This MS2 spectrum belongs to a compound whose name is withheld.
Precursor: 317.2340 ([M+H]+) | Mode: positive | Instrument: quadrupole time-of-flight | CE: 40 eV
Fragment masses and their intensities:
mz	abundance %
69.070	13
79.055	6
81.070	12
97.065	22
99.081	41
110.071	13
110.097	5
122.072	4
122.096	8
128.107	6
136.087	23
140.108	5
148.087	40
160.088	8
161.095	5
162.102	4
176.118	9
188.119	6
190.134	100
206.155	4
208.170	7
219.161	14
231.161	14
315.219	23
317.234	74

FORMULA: C18H28N4O
SMILES: O1CCC(CN2CC(c3nc(C4CC4)n[nH]3)C(C3CC3)C2)CC1
